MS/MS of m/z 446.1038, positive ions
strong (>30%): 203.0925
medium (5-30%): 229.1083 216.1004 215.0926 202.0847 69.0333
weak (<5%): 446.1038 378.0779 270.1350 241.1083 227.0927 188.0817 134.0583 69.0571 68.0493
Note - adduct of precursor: [M+H]+. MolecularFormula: C20H20ClN5O3S. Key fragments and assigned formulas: 241.1083 C13H13N4O+; 229.1083 C12H13N4O+; 227.0927 C12H11N4O+; 215.0926 C11H11N4O+; 203.0925 C10H11N4O+. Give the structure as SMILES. O=S(=O)(c1cccc(Cl)c1)N1CCN(c2ccc(-c3noc(C4CC4)n3)cn2)CC1. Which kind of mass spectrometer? Orbitrap ID-X. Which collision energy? NCE 45%.
